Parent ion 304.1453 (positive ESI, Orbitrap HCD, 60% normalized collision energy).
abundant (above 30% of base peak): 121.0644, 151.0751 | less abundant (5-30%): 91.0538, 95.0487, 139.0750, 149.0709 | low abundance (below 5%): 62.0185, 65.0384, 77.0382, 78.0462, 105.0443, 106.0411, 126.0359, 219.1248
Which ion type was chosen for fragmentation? [M+H]+. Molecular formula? C16H18FN3O2. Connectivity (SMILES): COc1ccc(CNc2ncnc(C3CC3)c2F)c(OC)c1.
